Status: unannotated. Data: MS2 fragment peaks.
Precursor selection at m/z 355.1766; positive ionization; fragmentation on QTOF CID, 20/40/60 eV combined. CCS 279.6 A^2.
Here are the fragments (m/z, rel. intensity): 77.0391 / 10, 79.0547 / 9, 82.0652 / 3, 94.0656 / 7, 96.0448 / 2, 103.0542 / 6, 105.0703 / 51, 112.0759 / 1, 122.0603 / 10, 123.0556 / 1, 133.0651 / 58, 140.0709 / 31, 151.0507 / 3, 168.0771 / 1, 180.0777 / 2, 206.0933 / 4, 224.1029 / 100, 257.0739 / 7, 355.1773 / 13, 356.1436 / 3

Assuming [M+H]+, subtracting the adduct gives 355.1766 - 1.0073 = 354.1693 Da for the neutral.
Entry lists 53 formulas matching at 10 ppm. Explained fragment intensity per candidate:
C19H22N4O3 +0.4 ppm, 97%
C16H23FN4O4 -2.9 ppm, 97%
C13H23N8O2P +3.3 ppm, 97%
C12H19FN10O2 +4.7 ppm, 97%
Equal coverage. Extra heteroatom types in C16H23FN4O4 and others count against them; C19H22N4O3 stands (+0.4 ppm, RDBE 11).
Peak-by-peak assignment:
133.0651 C9H9O+, loss of C10H14N4O2
122.0603 C7H8NO+, loss of C12H15N3O2
105.0703 C8H9+, loss of C11H14N4O3
94.0656 C6H8N+, loss of C13H15N3O3
77.0391 C6H5+, loss of C13H18N4O3; phenyl
Hence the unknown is c1(C(=O)N2CC(N3CC(c4nc(C)no4)CC3=O)C2)cccc(C)c1C, corresponding to C19H22N4O3.
Can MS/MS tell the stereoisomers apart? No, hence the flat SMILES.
